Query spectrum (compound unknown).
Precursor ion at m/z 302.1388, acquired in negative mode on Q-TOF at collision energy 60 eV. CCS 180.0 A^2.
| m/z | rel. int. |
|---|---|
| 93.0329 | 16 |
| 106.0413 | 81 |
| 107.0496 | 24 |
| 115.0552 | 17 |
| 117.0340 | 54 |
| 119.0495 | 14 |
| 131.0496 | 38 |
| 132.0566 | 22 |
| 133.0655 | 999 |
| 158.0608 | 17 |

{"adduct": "[M-H]-", "precursor_ion": "C17H20NO4-", "formula": "C17H21NO4", "rdbe": "8", "smiles": "O=C(O)C(CNC(=O)C1COc2ccccc2C1)CC1CC1"}
